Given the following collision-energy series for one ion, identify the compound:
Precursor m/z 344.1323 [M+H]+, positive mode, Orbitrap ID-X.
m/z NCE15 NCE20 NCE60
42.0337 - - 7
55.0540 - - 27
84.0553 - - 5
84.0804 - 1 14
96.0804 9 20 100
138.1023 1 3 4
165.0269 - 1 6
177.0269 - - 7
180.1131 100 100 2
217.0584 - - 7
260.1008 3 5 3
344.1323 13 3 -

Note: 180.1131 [C9H14N3O+] is the top peak at low CE, replaced by 96.0804 [C6H10N+] once the energy is high.
Q: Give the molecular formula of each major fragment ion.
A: 180.1131 C9H14N3O+; 96.0804 C6H10N+; 84.0804 C5H10N+; 55.0540 C4H7+
Q: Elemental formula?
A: C14H16F3N5O2
Q: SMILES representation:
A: Cc1nc(CN2CCC(Oc3nccc(C(F)(F)F)n3)CC2)no1
